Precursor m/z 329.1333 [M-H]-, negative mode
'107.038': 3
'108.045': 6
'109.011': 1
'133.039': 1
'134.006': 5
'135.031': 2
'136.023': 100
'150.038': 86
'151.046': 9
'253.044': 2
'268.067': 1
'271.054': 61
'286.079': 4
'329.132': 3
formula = C18H22N2O2S
smiles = Cc1ccc(C(=O)NC(C)c2ccc(SC(C)C)cc2)c(=O)[nH]1
instrument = Bruker timsTOF Pro 2
collision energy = 40 eV
ccs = 190.5
